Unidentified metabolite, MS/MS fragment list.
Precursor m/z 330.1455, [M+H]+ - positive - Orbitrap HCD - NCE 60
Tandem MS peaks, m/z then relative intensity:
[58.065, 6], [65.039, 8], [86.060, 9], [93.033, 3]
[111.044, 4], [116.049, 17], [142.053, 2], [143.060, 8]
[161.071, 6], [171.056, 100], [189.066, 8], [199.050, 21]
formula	C17H19N3O4
smiles	O=C(c1cccc(Oc2cnccn2)c1)N1CCOCC1CCO
